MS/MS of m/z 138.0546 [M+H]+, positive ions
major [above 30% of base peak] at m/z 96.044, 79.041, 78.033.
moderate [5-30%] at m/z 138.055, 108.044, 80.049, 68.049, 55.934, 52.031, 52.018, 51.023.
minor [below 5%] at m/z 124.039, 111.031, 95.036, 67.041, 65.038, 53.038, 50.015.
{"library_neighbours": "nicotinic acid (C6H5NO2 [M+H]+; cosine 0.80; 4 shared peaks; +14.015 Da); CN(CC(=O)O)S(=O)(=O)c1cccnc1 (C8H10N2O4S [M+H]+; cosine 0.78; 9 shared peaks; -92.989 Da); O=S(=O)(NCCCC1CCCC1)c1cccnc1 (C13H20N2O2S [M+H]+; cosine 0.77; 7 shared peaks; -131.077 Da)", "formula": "C7H7NO2", "fragments": "96.044 C5H6NO+, 79.041 C5H5N+, 78.033 C5H4N+", "class": "Pyridinecarboxylic acids and derivatives", "np_class": "Alkaloids; Nicotinic acid alkaloids; Pyridine alkaloids", "groups": "ester, methoxy, pyridine", "smiles": "COC(=O)c1cccnc1", "name": "Methyl nicotinate", "reported_from": "Annona muricata", "instrument": "Orbitrap ID-X", "collision_energy": "NCE 60"}
